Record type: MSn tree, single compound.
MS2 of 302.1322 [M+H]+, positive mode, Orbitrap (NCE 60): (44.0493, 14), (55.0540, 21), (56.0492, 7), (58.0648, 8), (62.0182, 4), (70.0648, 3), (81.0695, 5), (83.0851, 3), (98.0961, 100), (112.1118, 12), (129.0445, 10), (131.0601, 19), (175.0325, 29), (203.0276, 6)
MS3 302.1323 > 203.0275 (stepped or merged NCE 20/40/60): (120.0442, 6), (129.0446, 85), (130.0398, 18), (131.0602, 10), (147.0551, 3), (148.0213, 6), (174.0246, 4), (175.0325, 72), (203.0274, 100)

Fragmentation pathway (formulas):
C16H20N3OS+ -(C6H13N)-> C10H7N2OS+
Q: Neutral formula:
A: C16H19N3OS
Q: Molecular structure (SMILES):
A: O=C(CSc1ncnc2ccccc12)N1CCCCCC1
